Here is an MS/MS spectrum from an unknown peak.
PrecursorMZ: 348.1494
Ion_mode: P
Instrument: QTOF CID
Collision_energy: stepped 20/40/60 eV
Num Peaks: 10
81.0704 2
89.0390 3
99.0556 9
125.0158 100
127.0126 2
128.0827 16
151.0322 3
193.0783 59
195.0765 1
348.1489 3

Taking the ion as [M+H]+, the neutral mass is 348.1494 - 1.0073 = 347.1421 Da.
Taking C18H22ClN3O2 from the 63 candidates at 10 ppm (+6.0 ppm error, RDBE 9).
Subformula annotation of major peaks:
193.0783 C12H14Cl+, loss of C6H9N3O2
128.0827 C5H10N3O+, loss of C13H13ClO
125.0158 C7H6Cl+, loss of C11H17N3O2; chlorobenzyl
99.0556 C4H7N2O+, loss of C14H16ClNO
Substructure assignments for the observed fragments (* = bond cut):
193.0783 *C1(c2ccc(Cl)cc2)CCCCC1
128.0827 *NCc1nnc(CC)o1
99.0556 *c1nnc(CC)o1
Record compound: 1-(4-chlorophenyl)-N-[(5-ethyl-1,3,4-oxadiazol-2-yl)methyl]cyclohexane-1-carboxamide [C18H22ClN3O2] CCc1nnc(CNC(=O)C2(c3ccc(Cl)cc3)CCCCC2)o1
